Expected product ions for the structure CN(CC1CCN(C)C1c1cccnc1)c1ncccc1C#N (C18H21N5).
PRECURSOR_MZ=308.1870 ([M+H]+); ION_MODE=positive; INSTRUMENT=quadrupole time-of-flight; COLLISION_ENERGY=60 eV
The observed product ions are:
```
	146.072 (1.000) [C8H8N3+]
	105.045 (0.920) [C6H5N2+]
	103.029 (0.526) [C6H3N2+]
	78.034 (0.514) [C5H4N+]
	119.061 (0.453) [C7H7N2+]
	96.081 (0.438) [C6H10N+]
	120.056 (0.358) [C6H6N3+]
	117.058 (0.189) [C8H7N+]
	118.055 (0.184)
	92.050 (0.178) [C6H6N+]
	130.065 (0.170) [C9H8N+]
	129.046 (0.157) [C8H5N2+]
	117.045 (0.150) [C7H5N2+]
	80.049 (0.132) [C5H6N+]
	76.018 (0.094) [C5H2N+]
	93.045 (0.074)
	81.057 (0.062) [C5H7N+]
	132.081 (0.047) [C9H10N+]
	102.035 (0.043) [C7H4N+]
	90.034 (0.042) [C6H4N+]
```
CCS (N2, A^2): 171.0
